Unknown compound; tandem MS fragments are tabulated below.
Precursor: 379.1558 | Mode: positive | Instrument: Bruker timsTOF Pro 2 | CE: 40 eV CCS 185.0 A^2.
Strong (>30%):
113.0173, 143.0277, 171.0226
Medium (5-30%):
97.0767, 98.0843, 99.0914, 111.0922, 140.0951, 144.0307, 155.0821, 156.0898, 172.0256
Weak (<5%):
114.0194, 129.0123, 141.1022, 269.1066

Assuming [M+H]+, subtracting the adduct gives 379.1558 - 1.0073 = 378.1485 Da for the neutral.
Filtering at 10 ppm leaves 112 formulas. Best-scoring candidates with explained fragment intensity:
C13H23FN6O4S -0.1 ppm, 97%
C14H27N4O4PS -1.4 ppm, 100%
C15H27ClN4O3S -1.9 ppm, 100%
C16H22N6O3S +2.9 ppm, 100%
Parsimony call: C16H22N6O3S (+2.9 ppm, RDBE 9) beats C14H27N4O4PS, which covers the fragments equally but needs more heteroatom kinds.
Key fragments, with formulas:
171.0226 C6H7N2O2S+, loss of C10H16N4O
143.0277 C5H7N2OS+, loss of C11H16N4O2
113.0173 C4H5N2S+, loss of C12H18N4O3
98.0843 C5H10N2+, loss of C11H13N4O3S
97.0767 C5H9N2+, loss of C11H14N4O3S
Fragment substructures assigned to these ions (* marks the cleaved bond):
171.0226 *C(=O)COCc1nnc(C)s1
143.0277 *COCc1nnc(C)s1
113.0173 *Cc1nnc(C)s1
98.0843 *C1CN(*)CCN1C
Verdict: Cc1nnc(COCC(=O)N2CCN(C)C(c3nc(C4CC4)no3)C2)s1 (formula C16H22N6O3S).
